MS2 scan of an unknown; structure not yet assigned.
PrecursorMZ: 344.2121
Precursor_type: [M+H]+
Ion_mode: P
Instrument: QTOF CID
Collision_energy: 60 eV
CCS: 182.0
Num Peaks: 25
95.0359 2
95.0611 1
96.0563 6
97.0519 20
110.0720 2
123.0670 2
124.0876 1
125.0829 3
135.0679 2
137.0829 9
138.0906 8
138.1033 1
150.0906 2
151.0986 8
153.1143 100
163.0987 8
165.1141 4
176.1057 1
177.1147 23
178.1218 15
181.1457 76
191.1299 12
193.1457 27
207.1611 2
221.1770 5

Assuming [M+H]+, what neutral mass results? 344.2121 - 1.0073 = 343.2048 Da.
Tolerance 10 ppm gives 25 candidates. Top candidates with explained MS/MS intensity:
C13H23F2N9 +1.1 ppm, 100%
C15H29N5O2S +1.8 ppm, 100%
C12H25N9O3 -9.4 ppm, 100%
Fragment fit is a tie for C15H29N5O2S and C13H23F2N9. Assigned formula C15H29N5O2S (+1.8 ppm, RDBE 4).
Key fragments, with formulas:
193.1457 C10H17N4+, loss of C5H13NO2S
191.1299 C10H15N4+, loss of C5H15NO2S
181.1457 C9H17N4+, loss of C6H13NO2S
177.1147 C9H13N4+, loss of C6H17NO2S
163.0987 C8H11N4+, loss of C7H19NO2S
153.1143 C7H13N4+, loss of C8H17NO2S
151.0986 C7H11N4+, loss of C8H19NO2S
137.0829 C6H9N4+, loss of C9H21NO2S
96.0563 C4H6N3+, loss of C11H24N2O2S
Fragment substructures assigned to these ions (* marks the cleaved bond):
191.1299 *C1CCN(c2nnc(C(C)(C)C)n2*)C1
163.0987 *c1nnc(N2CCC(*)C2)n1CC
96.0563 *c1nnc(*)n1CC
Conclusion: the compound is CCn1c(N2CCC(S(=O)(=O)NC(C)C)C2)nnc1C(C)(C)C, formula C15H29N5O2S.
Be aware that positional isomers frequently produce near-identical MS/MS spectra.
